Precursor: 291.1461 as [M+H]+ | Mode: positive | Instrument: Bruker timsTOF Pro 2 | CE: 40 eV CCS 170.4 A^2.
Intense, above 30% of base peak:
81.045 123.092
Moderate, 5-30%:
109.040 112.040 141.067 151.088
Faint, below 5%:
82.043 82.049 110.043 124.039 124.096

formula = C14H18N4O3
smiles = CC(C)n1ccc(CC(=O)N2CC3C(=O)NC(=O)C3C2)n1
